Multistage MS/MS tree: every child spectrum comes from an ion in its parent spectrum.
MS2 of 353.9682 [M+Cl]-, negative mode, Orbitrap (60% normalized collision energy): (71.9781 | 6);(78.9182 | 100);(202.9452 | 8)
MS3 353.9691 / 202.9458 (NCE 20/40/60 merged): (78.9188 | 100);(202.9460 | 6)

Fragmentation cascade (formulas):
C10H14BrClN3O2S-, minus C5H10ClNS gives C5H4BrN2O2-
FORMULA: C10H14BrN3O2S
SMILES: CC(C)CNC(=S)NNC(=O)c1ccc(Br)o1
